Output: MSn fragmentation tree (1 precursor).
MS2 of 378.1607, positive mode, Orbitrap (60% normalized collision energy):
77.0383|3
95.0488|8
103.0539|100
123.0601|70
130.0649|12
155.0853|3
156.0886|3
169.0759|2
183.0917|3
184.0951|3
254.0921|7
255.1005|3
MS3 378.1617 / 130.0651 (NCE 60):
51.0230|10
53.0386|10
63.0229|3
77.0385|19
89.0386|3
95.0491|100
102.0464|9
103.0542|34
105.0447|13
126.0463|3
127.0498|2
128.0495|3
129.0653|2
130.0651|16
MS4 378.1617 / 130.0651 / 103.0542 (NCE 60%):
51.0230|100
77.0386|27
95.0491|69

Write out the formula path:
C22H21FN3O2+, minus C13H13FN2O2 gives C9H8N+, minus CHN gives C8H7+
Q: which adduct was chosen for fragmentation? [M+H]+. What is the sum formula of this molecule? C22H20FN3O2. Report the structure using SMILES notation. O=C1C(c2c(C)[nH]c3ccccc23)=C(NCCc2ccc(F)cc2)C(=O)N1C. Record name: IM-12.
